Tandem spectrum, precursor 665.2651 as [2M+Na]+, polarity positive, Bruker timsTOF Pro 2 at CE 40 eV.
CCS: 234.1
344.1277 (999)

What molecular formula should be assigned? C17H20FNO4
